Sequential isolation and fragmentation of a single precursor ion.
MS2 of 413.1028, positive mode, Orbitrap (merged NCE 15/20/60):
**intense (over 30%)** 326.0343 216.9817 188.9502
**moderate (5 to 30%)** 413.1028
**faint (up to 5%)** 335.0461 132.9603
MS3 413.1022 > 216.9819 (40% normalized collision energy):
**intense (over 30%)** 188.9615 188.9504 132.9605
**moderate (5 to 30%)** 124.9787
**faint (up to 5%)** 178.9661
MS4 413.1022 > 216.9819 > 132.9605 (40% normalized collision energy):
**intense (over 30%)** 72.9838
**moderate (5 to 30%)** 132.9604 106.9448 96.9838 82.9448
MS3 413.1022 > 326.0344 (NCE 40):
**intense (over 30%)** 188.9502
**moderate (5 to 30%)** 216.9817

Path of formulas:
C19H23Cl2N2O4+ -(C10H16N2O2)-> C9H7Cl2O2+ -(C4H4O2)-> C5H3Cl2+
C19H23Cl2N2O4+ -(C4H9NO)-> C15H14Cl2NO3+
adduct: [M+H]+
formula: C19H22Cl2N2O4
smiles: CCOc1c(Cl)cc(C(=O)NCC(c2ccco2)N2CCOCC2)cc1Cl
